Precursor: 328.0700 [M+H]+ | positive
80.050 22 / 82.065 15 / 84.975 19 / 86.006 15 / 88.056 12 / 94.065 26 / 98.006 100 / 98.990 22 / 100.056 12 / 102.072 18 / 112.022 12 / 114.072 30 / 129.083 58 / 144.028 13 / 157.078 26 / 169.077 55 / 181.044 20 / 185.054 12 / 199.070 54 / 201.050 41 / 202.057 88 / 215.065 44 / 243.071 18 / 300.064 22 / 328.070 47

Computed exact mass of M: 327.0624. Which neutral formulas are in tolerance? C12H14FN5OS2 (+1.0 ppm), C9H15FN3O7P (-1.3 ppm), C9H7F2N9O3 (-3.9 ppm); 78 CHNOPSFCl formulas within 10 ppm. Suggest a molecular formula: C12H14FN5OS2. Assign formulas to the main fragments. 199.070 C9H12FN2S+; 129.083 C6H10FN2+; 98.006 C4H4NS+. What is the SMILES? O=C(NCC1CC(F)CN1Cc1nccs1)c1cnns1. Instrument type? Bruker timsTOF Pro 2. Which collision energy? 20/40/60 eV combined. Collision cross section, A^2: 168.6.
